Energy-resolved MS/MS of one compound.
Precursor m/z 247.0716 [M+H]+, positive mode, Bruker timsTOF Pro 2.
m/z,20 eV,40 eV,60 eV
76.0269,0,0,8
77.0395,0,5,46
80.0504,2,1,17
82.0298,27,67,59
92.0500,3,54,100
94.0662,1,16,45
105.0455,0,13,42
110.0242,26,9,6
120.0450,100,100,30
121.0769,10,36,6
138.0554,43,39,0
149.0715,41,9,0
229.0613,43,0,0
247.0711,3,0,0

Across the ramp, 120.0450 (C7H6NO+) is the base peak at the low end and 92.0500 (C6H6N+) at the high end.
1. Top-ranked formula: C12H10N2O4
2. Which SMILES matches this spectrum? OC(=O)c1ccc(NC(=O)Cc2ccon2)cc1
3. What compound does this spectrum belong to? 4-[2-(1,2-oxazol-3-yl)acetamido]benzoic acid
